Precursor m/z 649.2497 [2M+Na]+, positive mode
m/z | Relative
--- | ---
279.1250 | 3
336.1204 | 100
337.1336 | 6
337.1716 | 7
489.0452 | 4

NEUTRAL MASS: 313.1314
FORMULA: C18H19NO4
RDBE: 10
INSTRUMENT: Bruker timsTOF Pro 2
COLLISION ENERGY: 20/40/60 eV combined
CCS: 239.3
